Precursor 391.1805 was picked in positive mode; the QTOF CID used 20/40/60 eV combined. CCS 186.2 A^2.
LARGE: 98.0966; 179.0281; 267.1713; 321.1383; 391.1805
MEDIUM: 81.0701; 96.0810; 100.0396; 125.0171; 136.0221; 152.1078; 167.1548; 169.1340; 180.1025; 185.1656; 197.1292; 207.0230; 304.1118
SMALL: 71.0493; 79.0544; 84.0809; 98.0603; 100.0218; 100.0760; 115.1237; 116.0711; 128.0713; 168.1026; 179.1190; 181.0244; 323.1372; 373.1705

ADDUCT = [M+H]+
FORMULA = C19H26N4O3S
PRECURSOR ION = C19H27N4O3S+
FRAGMENTS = 321.1383 C15H21N4O2S+; 304.1118 C15H18N3O2S+; 197.1292 C10H17N2O2+; 179.0281 C8H7N2OS+; 98.0966 C6H12N+
SMILES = CCCC(=O)NCC1CCCN(C(=O)CCc2nc(-c3ccsc3)no2)C1
